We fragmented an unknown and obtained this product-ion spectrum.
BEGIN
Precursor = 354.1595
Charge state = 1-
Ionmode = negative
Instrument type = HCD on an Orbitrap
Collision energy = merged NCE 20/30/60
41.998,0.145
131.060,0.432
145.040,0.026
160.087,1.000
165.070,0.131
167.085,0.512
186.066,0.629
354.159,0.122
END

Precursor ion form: [M-H]-
Elemental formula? C23H21N3O
Canonical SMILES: O=C(NCCc1nc2ccccc2[nH]1)C(c1ccccc1)c1ccccc1
